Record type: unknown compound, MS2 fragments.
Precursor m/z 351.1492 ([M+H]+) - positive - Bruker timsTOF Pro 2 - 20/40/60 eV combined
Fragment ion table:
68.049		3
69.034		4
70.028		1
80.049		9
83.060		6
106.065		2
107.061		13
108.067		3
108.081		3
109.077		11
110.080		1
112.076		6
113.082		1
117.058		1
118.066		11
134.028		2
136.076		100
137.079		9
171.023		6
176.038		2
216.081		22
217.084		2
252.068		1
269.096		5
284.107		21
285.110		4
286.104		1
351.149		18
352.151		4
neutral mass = 350.1413
formula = C16H22N4O3S
rdbe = 8
smiles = Cn1cc(C2CS(=O)(=O)CCN2C(=O)CCCn2cccc2)cn1
